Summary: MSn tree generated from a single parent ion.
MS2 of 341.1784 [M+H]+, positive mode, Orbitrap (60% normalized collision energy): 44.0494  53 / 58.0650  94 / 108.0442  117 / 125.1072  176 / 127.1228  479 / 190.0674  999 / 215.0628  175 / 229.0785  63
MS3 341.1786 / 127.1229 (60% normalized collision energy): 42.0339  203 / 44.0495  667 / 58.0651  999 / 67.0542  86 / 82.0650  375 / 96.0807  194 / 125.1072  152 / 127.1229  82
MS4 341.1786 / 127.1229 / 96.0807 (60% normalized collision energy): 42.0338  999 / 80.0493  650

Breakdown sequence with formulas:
C16H23F2N4O2+, minus C9H8F2N2O2 gives C7H15N2+, minus CH5N gives C6H10N+
1. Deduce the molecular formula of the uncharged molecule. C16H22F2N4O2
2. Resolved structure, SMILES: O(CC(F)F)c1ccnc(CNC(=O)N2CC3CN(C)CC3C2)c1
